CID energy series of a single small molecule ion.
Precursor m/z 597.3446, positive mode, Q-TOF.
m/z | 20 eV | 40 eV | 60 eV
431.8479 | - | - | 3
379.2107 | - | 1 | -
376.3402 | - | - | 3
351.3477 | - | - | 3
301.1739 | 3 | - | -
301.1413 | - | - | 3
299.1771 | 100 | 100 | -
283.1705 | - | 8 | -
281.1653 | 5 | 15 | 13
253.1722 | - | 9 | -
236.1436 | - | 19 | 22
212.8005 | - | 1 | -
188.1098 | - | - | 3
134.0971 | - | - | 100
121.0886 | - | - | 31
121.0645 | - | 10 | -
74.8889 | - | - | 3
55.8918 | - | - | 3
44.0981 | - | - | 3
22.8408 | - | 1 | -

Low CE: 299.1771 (C18H23N2O2+) most intense. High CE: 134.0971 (C9H12N+) most intense.
Question: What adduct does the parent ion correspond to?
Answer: [2M+H]+
Question: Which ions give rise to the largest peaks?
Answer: 299.1771 C18H23N2O2+, 281.1653 C18H21N2O+, 134.0971 C9H12N+, 121.0886 C8H11N+, 121.0645 C8H9O+
Question: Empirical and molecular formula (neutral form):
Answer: C18H22N2O2
Question: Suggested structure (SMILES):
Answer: c1(CNC(=O)CNc2c(C)cccc2C)cccc(CO)c1
